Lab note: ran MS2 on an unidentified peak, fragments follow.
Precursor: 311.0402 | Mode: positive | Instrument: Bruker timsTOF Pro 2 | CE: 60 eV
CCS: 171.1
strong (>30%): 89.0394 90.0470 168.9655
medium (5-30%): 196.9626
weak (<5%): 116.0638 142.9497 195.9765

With [M+H]+ as the ion type, we get M = 311.0402 - 1.0073 = 310.0329.
The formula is C13H15BrN2O2 (+4.0 ppm, RDBE 7).
The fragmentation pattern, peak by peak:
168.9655 C7H6Br+, loss of C6H10N2O2
90.0470 C7H6+, loss of C6H10BrN2O2
89.0394 C7H5+, loss of C6H11BrN2O2
Substructure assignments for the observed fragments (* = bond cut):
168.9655 *c1cc(C)cc(Br)c1
90.0470 *c1cc(*)cc(C)c1
89.0394 *c1cc(*)cc(C)c1
Final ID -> Cc1cc(Br)cc(C(=O)NC2CCC(=O)NC2)c1 | C13H15BrN2O2
